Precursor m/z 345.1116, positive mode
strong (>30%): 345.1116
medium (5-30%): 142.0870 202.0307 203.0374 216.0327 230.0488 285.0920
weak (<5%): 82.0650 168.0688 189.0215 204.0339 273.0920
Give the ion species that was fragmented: [M+H]+
What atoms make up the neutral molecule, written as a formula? C17H17ClN4O2
Report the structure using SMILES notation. COCC(=O)N1CCN(c2c(C#N)cnc3ccc(Cl)cc23)CC1
Instrument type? Bruker timsTOF Pro 2
Energy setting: 20/40/60 eV combined
CCS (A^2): 182.0
